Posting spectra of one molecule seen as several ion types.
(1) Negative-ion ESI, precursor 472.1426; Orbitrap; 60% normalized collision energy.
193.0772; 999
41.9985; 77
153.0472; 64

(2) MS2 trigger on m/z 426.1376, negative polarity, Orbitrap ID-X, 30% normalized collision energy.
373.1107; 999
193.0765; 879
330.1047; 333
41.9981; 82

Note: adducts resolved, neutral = 427.1444 from 472.1426 as [M+HCOO]-; 427.1449 from 426.1376 as [M-H]-.
- Which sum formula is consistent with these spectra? C24H18FN5O2
- For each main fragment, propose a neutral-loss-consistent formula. from the [M-H]- precursor, 373.1107 C21H14FN4O2-, 330.1047 C20H13FN3O-, 193.0765 C13H9N2-, 41.9981 CNO-
- Candidate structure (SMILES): C(C#N)Cn1cc(C(=O)Nc2ccc(F)c(C(N)=O)c2)c(-c2cccc3ccccc23)n1
